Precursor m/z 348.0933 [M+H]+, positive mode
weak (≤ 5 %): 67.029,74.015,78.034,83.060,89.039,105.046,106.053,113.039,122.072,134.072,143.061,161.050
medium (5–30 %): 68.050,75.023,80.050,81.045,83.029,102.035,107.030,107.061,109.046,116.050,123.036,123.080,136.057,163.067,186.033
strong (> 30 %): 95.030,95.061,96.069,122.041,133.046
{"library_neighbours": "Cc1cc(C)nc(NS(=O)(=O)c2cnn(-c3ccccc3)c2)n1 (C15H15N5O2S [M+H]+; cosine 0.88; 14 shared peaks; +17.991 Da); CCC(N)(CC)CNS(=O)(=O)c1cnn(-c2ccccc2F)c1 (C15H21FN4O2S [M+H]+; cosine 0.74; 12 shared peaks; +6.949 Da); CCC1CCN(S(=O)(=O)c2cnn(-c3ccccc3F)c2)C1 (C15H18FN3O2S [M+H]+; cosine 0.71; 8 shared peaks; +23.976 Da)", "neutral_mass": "347.0852", "formula": "C15H14FN5O2S", "fragments": "186.033 C6H8N3O2S+; 163.067 C9H8FN2+; 122.072 C6H8N3+; 109.046 C7H6F+; 95.030 C6H4F+; 78.034 C5H4N+; 75.023 C6H3+; 67.029 C3H3N2+", "diagnostic_ions": "109.046 = fluorobenzyl", "smiles": "Cc1cc(C)nc(NS(=O)(=O)c2cnn(-c3ccccc3F)c2)n1", "instrument": "Bruker timsTOF Pro 2", "collision_energy": "60 eV", "ccs": "180.6"}
